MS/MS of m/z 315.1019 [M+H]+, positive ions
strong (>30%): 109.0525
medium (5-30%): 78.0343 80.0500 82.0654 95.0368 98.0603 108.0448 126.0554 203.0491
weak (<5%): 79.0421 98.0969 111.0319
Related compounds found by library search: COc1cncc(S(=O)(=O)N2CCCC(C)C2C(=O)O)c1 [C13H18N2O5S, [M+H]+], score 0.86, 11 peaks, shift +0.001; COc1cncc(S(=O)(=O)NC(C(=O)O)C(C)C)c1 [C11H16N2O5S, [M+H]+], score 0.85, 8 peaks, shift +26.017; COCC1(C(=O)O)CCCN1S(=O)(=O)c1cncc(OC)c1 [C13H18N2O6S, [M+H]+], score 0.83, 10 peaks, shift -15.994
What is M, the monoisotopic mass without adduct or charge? 314.0936
Which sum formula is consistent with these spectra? C13H18N2O5S
Contained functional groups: carboxylic acid; methoxy; sulfonamide; pyridine
Write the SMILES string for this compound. COc1cncc(S(=O)(=O)N(C)C2(C(=O)O)CCCC2)c1
MS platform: Bruker timsTOF Pro 2
CE: 60 eV
CCS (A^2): 167.1
